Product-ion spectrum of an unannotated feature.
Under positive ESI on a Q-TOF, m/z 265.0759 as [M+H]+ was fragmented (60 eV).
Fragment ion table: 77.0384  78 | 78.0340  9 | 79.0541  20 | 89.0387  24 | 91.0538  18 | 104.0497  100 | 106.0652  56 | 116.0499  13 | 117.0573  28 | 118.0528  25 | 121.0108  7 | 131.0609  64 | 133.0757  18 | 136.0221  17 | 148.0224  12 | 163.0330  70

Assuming [M+H]+, what neutral mass results? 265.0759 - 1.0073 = 264.0686 Da.
The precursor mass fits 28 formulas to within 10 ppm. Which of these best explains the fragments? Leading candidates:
C11H12N4O2S +2.0 ppm, 100%
C8H10F2N4O4 +6.1 ppm, 86%
C13H10F2N2O2 -9.1 ppm, 95%
Most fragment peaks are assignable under C11H12N4O2S, so it is kept (+2.0 ppm, RDBE 8).
Observed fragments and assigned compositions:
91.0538 C7H7+, loss of C4H6N4O2S
89.0387 C7H5+, loss of C4H8N4O2S
79.0541 C6H7+, loss of C5H6N4O2S
77.0384 C6H5+, loss of C5H8N4O2S; phenyl
Output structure COC(=O)CSc1nnnn1-c1ccccc1C, formula C11H12N4O2S.
